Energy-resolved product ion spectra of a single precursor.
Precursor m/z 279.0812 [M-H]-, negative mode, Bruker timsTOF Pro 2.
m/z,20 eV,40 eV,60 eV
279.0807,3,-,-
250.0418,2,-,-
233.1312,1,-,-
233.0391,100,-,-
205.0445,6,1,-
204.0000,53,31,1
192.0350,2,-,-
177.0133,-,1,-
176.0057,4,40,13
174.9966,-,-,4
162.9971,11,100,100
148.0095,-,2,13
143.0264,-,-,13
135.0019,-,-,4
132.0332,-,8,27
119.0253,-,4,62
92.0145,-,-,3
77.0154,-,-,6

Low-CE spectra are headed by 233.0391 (C11H9N2O2S-); high-CE spectra are headed by 162.9971 (C7H3N2OS-).
FRAGMENTS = 233.0391 C11H9N2O2S-; 204.0000 C9H4N2O2S-; 176.0057 C8H4N2OS-; 162.9971 C7H3N2OS-; 143.0264 C8H3N2O-; 132.0332 C7H4N2O-
FORMULA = C13H16N2O3S
SMILES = CCOC(=O)CSc1nc2ccc(OCC)cc2[nH]1
NAME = ethyl 2-[(6-ethoxy-1H-1,3-benzodiazol-2-yl)sulfanyl]acetate
